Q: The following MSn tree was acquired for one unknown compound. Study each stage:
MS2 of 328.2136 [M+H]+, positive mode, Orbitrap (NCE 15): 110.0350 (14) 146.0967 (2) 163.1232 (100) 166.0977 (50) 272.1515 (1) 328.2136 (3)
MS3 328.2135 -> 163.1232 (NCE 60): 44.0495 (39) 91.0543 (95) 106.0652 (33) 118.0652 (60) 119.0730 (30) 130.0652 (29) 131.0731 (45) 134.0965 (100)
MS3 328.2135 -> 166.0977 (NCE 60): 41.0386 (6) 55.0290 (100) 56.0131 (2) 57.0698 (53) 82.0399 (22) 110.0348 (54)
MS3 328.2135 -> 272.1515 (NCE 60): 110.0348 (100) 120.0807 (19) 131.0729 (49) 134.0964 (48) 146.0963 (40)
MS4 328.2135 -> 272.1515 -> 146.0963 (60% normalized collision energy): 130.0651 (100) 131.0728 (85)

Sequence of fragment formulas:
C18H26N5O+ -(C8H11N3O)-> C10H15N2+
C18H26N5O+ -(C10H14N2)-> C8H12N3O+
C18H26N5O+ -(C4H8)-> C14H18N5O+ -(C4H6N4O)-> C10H12N+
{"formula": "C18H25N5O", "smiles": "CN1CCN(C(=O)Nc2cnn(C(C)(C)C)c2)Cc2ccccc21", "name": "N-(1-tert-butyl-1H-pyrazol-4-yl)-1-methyl-2,3,4,5-tetrahydro-1H-1,4-benzodiazepine-4-carboxamide"}
